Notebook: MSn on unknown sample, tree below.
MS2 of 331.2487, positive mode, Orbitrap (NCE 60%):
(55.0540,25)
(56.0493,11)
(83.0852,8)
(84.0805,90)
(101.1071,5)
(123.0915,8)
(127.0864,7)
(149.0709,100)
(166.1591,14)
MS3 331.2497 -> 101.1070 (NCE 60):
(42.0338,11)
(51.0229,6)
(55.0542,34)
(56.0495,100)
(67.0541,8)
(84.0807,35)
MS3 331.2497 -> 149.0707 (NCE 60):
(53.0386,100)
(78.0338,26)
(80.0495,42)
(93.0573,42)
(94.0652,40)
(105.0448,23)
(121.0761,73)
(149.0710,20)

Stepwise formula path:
C19H31N4O+ -(C14H18N2O)-> C5H13N2+
C19H31N4O+ -(C11H22N2)-> C8H9N2O+
- Adduct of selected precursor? [M+H]+
- Elemental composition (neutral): C19H30N4O
- Canonical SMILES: Cc1ccc(NC(=O)NCC2CCCN2C2CCCCC2)c(C)n1
